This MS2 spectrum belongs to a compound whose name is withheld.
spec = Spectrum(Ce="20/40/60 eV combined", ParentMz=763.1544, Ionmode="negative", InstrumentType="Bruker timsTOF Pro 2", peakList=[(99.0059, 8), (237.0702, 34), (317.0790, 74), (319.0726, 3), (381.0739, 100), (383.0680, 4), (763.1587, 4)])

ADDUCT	[2M-H]-
NEUTRAL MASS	382.0810
PRECURSOR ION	C28H33F6N4O10S2-
FRAGMENTS	237.0702 C11H13N2O2S-
FORMULA	C14H17F3N2O5S
RDBE	6
GROUPS	carboxylic acid, aniline nitrogen, sulfonamide, benzene ring, piperidine, trifluoromethyl
SMILES	NS(=O)(=O)c1ccc(N2CCCC(OCC(F)(F)F)C2)c(C(=O)O)c1
